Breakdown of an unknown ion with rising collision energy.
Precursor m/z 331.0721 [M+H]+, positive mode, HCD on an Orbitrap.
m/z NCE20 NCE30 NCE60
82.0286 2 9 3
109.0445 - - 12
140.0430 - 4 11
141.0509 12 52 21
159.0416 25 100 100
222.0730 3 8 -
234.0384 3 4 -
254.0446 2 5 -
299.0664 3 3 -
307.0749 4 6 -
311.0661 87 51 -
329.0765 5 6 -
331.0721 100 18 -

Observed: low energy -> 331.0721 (C14H14F3N2O2S+) base peak; high energy -> 159.0416 (C8H6F3+) base peak.
1. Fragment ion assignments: 311.0661 C14H13F2N2O2S+; 159.0416 C8H6F3+; 141.0509 C8H7F2+; 140.0430 C8H6F2+; 109.0445 C7H6F+
2. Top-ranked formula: C14H13F3N2O2S
3. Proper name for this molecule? 1,3-dimethyl-6-{[3-(trifluoromethyl)benzyl]sulfanyl}-2,4(1H,3H)-pyrimidinedione
4. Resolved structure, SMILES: Cn1c(SCc2cccc(C(F)(F)F)c2)cc(=O)n(C)c1=O
